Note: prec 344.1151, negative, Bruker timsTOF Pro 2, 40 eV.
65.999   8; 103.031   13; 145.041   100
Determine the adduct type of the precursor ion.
[M-H]-
What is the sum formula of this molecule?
C19H15N5O2
Which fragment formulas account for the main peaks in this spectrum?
145.041 C8H5N2O-, 65.999 C3NO-
Q: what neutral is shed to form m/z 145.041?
C11H9N3O
What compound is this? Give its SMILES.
c1cc(-c2cc(C(=O)Nc3ccc(Cn4cccn4)cc3)no2)ccn1
Structure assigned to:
N-{4-[(1H-pyrazol-1-yl)methyl]phenyl}-5-(pyridin-4-yl)-1,2-oxazole-3-carboxamide
